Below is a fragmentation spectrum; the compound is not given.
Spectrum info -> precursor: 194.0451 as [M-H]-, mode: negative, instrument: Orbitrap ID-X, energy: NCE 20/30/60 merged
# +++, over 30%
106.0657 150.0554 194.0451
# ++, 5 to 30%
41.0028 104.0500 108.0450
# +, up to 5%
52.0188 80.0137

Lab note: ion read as [M-H]-, so M = 194.0451 + 1.0073 = 195.0524 Da.
How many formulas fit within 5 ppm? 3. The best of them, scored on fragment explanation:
C7H11F2NOS -2.9 ppm, 39%
C10H10FNS +3.0 ppm, 29%
C9H9NO4 -4.0 ppm, 100%
Checked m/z 150.0554 again - fits C8H8NO2- under C9H9NO4, nothing fits under C7H11F2NOS.
Of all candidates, C9H9NO4 explains the product ions best (-4.0 ppm, RDBE 6).
Major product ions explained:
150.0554 C8H8NO2-, loss of carbon dioxide (CO2)
108.0450 C6H6NO-, loss of C3H2O3
106.0657 C7H8N-, loss of C2O4
104.0500 C7H6N-, loss of C2H2O4
Interpreted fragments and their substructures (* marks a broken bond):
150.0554 *c1c(O)cc(=O)n2c1CCC2
The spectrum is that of 7-hydroxy-5-oxo-1,2,3,5-tetrahydroindolizine-8-carboxylic acid, C9H9NO4, SMILES O=C(O)c1c(O)cc(=O)n2c1CCC2.
